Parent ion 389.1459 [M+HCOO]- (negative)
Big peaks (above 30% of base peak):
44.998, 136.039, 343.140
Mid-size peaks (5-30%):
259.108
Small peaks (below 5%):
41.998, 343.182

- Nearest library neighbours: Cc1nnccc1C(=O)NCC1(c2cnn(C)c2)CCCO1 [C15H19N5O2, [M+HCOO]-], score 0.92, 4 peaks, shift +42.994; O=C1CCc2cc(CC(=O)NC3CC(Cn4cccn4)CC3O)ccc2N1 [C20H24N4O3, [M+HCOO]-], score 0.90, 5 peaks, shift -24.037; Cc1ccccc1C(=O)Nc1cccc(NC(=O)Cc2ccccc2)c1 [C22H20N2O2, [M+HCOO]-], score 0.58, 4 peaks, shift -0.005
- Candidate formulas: C13H25FO9 (-1.6 ppm), C17H20N4O4 (-2.2 ppm), C16H23F2N2O2P (+3.4 ppm); 31 CHNOPSFCl formulas within 5 ppm
- Which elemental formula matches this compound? C17H20N4O4
- MS2 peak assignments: 343.140 C17H19N4O4-, 44.998 CHO2-
- Losses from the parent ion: CH2O2 (formic acid from the adduct) to 343.140
- Putative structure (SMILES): Cc1noc(C2(NC(=O)Nc3ccc4c(c3)OCO4)CCCCC2)n1
- Instrument: Orbitrap ID-X
- Energy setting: 20% (normalized)
